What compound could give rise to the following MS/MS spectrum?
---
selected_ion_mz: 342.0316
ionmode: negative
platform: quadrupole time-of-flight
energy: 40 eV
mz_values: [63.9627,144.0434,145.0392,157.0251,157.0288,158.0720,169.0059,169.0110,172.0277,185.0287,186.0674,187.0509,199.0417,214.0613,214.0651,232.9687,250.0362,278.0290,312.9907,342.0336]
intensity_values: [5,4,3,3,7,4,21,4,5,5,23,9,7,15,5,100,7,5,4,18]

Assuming [M-H]-, subtracting the adduct gives 342.0316 + 1.0073 = 343.0389 Da for the neutral.
Elemental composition C13H14ClN3O4S (-1.4 ppm, RDBE 8), picked from 111 formulas within 10 ppm.
Assigned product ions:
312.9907 C11H8ClN3O4S-, loss of C2H5
232.9687 C8H6ClO4S-, loss of C5H7N3
169.0059 C8H6ClO2-, loss of C5H7N3O2S
63.9627 O2S-, loss of C13H13ClN3O2
All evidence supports C13H14ClN3O4S with the connectivity CCn1cc(NS(=O)(=O)c2cc3c(cc2Cl)OCCO3)cn1.
